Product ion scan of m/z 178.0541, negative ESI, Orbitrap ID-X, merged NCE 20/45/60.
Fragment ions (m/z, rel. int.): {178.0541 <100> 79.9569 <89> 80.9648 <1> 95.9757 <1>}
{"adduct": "[M-H]-", "formula": "C6H13NO3S", "fragments": "79.9569 O3S-", "groups": "sulfonamide", "smiles": "O=S(=O)(O)NC1CCCCC1", "name": "Cyclamic acid"}
